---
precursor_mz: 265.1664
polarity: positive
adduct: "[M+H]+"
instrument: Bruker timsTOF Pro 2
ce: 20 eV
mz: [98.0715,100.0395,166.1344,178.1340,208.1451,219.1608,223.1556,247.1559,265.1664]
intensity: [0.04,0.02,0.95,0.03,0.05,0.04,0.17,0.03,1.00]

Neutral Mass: 264.1586
Precursor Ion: C13H21N4O2+
Fragments: 223.1556 C11H19N4O+, 208.1451 C11H18N3O+, 166.1344 C9H16N3+
Neutral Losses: C2H2O (ketene) to 223.1556
Formula: C13H20N4O2
Rdbe: 6
Groups: amide; pyrazole
Smiles: CC(=O)NCC(=O)Nc1cc(C2CCCC2)nn1C
Name: N-(3-cyclopentyl-1-methyl-1H-pyrazol-5-yl)-2-acetamidoacetamide
